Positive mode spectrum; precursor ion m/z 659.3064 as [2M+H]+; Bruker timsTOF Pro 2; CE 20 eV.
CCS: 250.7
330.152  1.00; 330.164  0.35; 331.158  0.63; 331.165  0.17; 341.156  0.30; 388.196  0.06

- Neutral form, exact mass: 329.1488
- Formula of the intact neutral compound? C16H19N5O3
